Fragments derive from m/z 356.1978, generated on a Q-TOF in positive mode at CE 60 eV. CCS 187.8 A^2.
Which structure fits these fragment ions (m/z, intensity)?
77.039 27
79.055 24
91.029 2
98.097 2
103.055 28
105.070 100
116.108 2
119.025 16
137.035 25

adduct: [M+H]+
formula: C20H25N3O3
smiles: c1cccc(CCOc2ccc(NC(=O)N3CCCC(CO)C3)cn2)c1
